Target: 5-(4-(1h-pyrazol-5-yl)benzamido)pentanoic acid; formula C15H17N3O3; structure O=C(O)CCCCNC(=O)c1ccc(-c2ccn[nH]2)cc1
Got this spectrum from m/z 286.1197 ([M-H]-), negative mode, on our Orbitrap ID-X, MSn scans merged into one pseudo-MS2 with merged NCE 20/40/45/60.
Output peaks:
S (above 30% of base peak): 143.061 / 286.120
M (5-30%): 40.019 / 115.055 / 212.083
W (below 5%): 41.998 / 65.014 / 186.067 / 242.130
